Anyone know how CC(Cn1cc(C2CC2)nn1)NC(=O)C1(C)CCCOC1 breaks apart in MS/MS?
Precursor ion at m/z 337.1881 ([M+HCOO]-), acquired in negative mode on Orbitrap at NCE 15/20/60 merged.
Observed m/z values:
**> 30 %** 44.9977, 108.0563, 291.1827
